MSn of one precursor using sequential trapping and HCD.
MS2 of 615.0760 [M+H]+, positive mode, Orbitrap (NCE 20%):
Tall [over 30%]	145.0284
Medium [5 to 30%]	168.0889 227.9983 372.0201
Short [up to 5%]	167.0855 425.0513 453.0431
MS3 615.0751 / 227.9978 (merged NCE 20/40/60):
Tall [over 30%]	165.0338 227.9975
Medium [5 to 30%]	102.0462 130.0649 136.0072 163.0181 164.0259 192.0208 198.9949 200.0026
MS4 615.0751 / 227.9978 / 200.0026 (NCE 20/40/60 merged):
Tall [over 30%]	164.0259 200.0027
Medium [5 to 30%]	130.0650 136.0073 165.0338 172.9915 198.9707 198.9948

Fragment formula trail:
C29H25Cl2N2O7S+, minus C19H17NO6S gives C10H8Cl2NO+, minus CO gives C9H8Cl2N+
Chemical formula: C29H24Cl2N2O7S. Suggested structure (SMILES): C(=O)(NC(Cc1cccc(S(C)(=O)=O)c1)C(=O)O)c1c(Cl)cc2c(c1Cl)CCN(C(=O)c1ccc3ccoc3c1)C2. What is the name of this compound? Lifitegrast.
